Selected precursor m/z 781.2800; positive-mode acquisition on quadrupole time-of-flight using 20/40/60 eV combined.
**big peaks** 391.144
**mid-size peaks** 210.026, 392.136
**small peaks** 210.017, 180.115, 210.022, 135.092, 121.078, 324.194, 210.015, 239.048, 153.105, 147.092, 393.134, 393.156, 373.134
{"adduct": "[2M+H]+", "formula": "C18H22N4O4S", "rdbe": "10", "smiles": "Cn1cc(C2CN(S(=O)(=O)c3ccc4c(c3)CCC(=O)N4)CC2CO)cn1"}
